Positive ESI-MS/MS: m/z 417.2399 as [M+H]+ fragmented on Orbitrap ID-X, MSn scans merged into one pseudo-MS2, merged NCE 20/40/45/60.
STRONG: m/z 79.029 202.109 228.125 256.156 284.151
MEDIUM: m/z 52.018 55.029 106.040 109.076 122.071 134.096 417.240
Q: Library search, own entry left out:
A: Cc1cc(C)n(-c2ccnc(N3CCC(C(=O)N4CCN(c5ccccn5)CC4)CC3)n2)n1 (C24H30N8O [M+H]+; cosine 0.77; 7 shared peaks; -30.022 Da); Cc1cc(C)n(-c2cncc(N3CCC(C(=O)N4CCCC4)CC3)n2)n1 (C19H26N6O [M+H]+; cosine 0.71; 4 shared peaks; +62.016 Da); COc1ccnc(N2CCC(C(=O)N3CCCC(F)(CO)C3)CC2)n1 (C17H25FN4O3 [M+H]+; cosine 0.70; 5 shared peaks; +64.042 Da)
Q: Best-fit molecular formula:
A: C24H28N6O
Q: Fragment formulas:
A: 284.151 C15H18N5O+, 256.156 C14H18N5+, 228.125 C12H14N5+, 202.109 C10H12N5+, 134.096 C9H12N+, 109.076 C6H9N2+, 106.040 C5H4N3+, 79.029 C4H3N2+
Q: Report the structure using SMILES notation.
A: c1(-n2nc(C)cc2C)ccnc(N2CCC(C(=O)N3CCc4ccccc4C3)CC2)n1
Q: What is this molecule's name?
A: 2-{1-[4-(3,5-DIMETHYL-1H-PYRAZOL-1-YL)PYRIMIDIN-2-YL]PIPERIDINE-4-CARBONYL}-1,2,3,4-TETRAHYDROISOQUINOLINE
